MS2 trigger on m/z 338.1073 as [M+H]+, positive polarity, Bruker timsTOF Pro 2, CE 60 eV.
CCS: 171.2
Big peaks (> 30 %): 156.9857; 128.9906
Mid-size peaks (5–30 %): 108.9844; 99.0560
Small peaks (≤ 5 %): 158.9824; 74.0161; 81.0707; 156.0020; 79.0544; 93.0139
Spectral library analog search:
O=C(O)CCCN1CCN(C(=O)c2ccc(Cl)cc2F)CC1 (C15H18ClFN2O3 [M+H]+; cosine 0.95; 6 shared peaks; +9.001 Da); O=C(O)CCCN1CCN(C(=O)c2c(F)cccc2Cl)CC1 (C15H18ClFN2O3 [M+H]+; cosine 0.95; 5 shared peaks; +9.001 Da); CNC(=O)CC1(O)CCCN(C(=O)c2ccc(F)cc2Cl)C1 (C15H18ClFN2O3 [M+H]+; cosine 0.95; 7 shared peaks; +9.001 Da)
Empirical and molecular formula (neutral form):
C16H17ClFN3O2
Main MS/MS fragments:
156.9857 C7H3ClFO+; 128.9906 C6H3ClF+; 108.9844 C6H2Cl+; 99.0560 C4H7N2O+
m/z 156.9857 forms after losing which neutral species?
C9H15N3O
Connectivity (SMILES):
c1ccc(F)c(C(=O)NC2CCC(Cc3nnc(C)o3)C2)c1Cl
Q: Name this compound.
2-chloro-6-fluoro-N-[(1S,3R)-3-[(5-methyl-1,3,4-oxadiazol-2-yl)methyl]cyclopentyl]benzamide
